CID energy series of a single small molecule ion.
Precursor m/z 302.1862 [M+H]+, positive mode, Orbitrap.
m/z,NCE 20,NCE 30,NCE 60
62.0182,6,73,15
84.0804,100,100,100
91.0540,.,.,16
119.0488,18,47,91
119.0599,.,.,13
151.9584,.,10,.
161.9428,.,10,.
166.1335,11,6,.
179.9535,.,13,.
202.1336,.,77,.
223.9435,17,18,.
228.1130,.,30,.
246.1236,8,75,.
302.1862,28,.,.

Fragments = 246.1236 C13H16N3O2+, 228.1130 C13H14N3O+, 202.1336 C12H16N3+, 166.1335 C9H16N3+, 119.0599 C7H7N2+, 119.0488 C8H7O+, 91.0540 C7H7+, 84.0804 C5H10N+
Formula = C17H23N3O2
Class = Benzene and substituted derivatives / Toluenes
Smiles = Cc1ccc(C(=O)N2CCN(C(=O)CN3CCCC3)C2)cc1
